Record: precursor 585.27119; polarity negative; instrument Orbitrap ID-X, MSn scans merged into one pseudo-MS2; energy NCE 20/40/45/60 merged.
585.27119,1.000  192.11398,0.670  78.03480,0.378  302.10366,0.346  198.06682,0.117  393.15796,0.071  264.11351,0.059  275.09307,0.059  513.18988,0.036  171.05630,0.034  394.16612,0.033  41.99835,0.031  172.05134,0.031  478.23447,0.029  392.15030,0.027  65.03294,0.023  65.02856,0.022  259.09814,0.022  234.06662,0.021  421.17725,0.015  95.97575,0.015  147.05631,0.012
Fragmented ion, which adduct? [M-H]-. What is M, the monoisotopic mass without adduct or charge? 586.2805. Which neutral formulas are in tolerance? C25H47F5O5S2 (-0.1 ppm), C33H44ClFN2O2S (-1.9 ppm), C25H45ClF2N4O5S (+3.0 ppm), C28H42Cl2F2N6O (+3.3 ppm), C34H34N8O2 (-3.4 ppm); 229 CHNOPSFCl formulas within 5 ppm. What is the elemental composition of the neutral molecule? C34H34N8O2. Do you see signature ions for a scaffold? 41.99835 = cyanate. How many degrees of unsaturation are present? 22. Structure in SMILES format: Cc1ccc(NC(=O)c2ccc(CN(CCN(C)C)C(=O)c3cccnc3)cc2)cc1Nc1nccc(-c2cccnc2)n1. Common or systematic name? PDGFRalpha kinase inhibitor 1.
